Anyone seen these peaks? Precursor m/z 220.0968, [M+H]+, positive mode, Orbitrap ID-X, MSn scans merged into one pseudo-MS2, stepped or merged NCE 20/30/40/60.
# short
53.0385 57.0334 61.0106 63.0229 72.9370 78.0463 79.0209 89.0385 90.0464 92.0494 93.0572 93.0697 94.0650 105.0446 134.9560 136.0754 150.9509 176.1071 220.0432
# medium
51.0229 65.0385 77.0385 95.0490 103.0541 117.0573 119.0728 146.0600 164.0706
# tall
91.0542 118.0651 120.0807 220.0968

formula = C12H13NO3
diagnostic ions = 91.0542 = benzyl/tropylium; 77.0385 = phenyl
smiles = CCC(=O)N1CCc2cc(C(=O)O)ccc21
